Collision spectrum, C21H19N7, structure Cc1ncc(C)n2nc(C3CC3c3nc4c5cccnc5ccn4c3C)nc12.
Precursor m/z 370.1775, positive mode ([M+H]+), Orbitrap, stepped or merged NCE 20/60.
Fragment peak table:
intense (>30%)	196.087 [C12H10N3+] 370.178 [C21H20N7+]
moderate (5-30%)	80.049 107.060 129.045 146.071 [C8H8N3+] 147.055 160.087 [C9H10N3+] 187.098 [C10H11N4+] 208.087 [C13H10N3+] 222.103 [C14H12N3+]
faint (<5%)	93.045 125.071 133.076 170.071 [C10H8N3+] 182.071 [C11H8N3+] 183.079 [C11H9N3+] 209.095 [C13H11N3+] 220.087 [C14H10N3+] 247.098
